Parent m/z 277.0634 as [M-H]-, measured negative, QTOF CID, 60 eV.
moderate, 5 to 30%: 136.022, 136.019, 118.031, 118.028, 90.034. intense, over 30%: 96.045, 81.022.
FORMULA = C13H11FN2O4
SMILES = Cc1cc(CC(=O)Nc2cc(C(=O)O)ccc2F)no1
